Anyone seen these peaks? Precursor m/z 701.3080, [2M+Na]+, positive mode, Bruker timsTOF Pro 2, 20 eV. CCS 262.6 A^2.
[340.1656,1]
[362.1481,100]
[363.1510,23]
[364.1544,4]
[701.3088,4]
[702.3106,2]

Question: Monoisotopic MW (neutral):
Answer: 339.1583
Question: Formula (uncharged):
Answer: C19H21N3O3
Question: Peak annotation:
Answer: 362.1481 C19H21N3NaO3+
Question: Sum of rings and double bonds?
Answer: 11
